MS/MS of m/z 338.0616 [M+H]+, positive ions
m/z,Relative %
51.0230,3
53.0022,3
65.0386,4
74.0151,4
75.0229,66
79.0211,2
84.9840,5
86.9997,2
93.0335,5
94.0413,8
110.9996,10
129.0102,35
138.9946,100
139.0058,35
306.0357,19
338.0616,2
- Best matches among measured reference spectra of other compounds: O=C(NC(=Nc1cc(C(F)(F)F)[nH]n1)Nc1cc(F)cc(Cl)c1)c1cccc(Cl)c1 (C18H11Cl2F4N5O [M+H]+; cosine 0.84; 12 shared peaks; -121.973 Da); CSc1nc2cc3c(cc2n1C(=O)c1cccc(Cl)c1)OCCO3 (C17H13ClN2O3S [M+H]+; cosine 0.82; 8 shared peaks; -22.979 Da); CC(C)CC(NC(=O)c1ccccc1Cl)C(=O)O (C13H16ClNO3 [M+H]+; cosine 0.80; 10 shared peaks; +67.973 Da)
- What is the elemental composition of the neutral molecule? C16H16ClNO3S
- Key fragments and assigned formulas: 306.0357 C15H13ClNO2S+, 138.9946 C7H4ClO+, 110.9996 C6H4Cl+, 75.0229 C6H3+, 74.0151 C6H2+
- What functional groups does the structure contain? ester; amide; methoxy; benzene ring; thiophene; aryl chloride
- Putative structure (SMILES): C(=O)(OC)c1c(NC(=O)c2ccc(Cl)cc2)sc(C)c1CC
- MS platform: Orbitrap ID-X, MSn scans merged into one pseudo-MS2
- Which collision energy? merged NCE 20/30/40/60
